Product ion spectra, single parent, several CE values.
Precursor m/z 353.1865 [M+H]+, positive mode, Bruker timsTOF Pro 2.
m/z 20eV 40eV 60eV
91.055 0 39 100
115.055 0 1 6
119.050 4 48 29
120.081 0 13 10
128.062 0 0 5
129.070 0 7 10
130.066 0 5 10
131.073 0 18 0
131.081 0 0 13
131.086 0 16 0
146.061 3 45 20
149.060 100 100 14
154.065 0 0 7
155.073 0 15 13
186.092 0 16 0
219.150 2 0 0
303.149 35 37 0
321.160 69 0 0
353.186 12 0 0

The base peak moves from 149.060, C9H9O2+, at the lowest energy to 91.055, C7H7+, at the highest.
- Assign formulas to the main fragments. 321.160 C20H21N2O2+, 303.149 C20H19N2O+, 186.092 C12H12NO+, 155.073 C11H9N+, 149.060 C9H9O2+, 146.061 C9H8NO+, 131.086 C10H11+, 131.073 C9H9N+
- Molecular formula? C21H24N2O3
- Structural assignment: COCc1ccccc1C(=O)NCC1CC(=O)N(C)C1c1ccccc1
